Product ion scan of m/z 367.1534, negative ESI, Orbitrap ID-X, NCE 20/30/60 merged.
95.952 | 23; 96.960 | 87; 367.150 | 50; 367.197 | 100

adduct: [M+Cl]-
neutral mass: 332.1835
formula: C16H28O7
rdbe: 3
